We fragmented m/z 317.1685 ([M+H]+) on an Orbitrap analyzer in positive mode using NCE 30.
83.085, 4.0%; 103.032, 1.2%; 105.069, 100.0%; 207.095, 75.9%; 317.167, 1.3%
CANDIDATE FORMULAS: C18H24N2OS (+0.9 ppm), C9H25ClN6O4 (-4.3 ppm), C8H25FN8S2 (-4.9 ppm), C12H27Cl2FN4 (+4.9 ppm); 19 CHNOPSFCl formulas within 5 ppm
FORMULA: C18H24N2OS
FRAGMENTS: 207.095 C11H15N2S+; 105.069 C8H9+; 83.085 C6H11+
GROUPS: amide; thioether; benzene ring
SMILES: C1CN(C(=O)C2CCCCC2)C(SCc2ccccc2C)=N1
